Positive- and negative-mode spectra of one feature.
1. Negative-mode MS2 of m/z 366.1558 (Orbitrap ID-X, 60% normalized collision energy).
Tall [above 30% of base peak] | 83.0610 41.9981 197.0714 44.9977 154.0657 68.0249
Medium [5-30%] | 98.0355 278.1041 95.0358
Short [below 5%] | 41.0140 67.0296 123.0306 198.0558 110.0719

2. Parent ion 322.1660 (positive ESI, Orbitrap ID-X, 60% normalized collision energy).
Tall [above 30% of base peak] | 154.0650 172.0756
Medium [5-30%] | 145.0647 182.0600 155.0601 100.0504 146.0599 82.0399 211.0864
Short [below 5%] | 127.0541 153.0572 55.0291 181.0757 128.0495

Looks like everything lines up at 321.1576 from 366.1558 as [M+HCOO]-, 321.1587 from 322.1660 as [M+H]+ neutral.
formula	C18H19N5O
fragments	from the [M+HCOO]- precursor, 278.1041 C15H12N5O-; 197.0714 C12H9N2O-; 154.0657 C11H8N-; 68.0249 C2H2N3-; 41.9981 CNO-
smiles	n1cnc(CNC(=O)c2cncc(-c3ccccc3)c2)n1C(C)C
